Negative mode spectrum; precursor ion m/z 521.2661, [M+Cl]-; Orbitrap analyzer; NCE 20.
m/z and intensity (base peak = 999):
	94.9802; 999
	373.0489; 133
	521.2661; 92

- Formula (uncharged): C29H42O6
- Parent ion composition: C29H42ClO6-
- Molecule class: Steroids and steroid derivatives / Pregnane steroids
- Predicted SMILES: CC12CCC(=O)C=C1CCC1C2C(O)CC2(C)C1CCC2(O)C(=O)COC(=O)CCC1CCCC1
- Identify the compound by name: Hydrocortisone cypionate
